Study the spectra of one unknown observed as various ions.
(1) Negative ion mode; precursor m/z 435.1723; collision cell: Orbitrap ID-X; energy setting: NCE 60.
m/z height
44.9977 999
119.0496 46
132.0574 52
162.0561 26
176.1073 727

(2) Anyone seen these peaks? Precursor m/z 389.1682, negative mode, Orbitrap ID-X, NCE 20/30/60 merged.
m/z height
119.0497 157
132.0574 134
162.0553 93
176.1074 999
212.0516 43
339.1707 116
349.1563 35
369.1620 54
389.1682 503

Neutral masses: 390.1741 from 435.1723 as [M+HCOO]-; 390.1755 from 389.1682 as [M-H]-.
- Suggest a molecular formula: C21H24F2N2O3
- Major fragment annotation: from the [M-H]- precursor, 339.1707 C20H23N2O3-; 176.1074 C11H14NO-; 162.0553 C9H8NO2-; 132.0574 C9H8O-; 119.0497 C8H7O-
- Structure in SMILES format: FC(F)Oc1cccc(C(C)NC(=O)N2CCC(c3ccc(O)cc3)CC2)c1
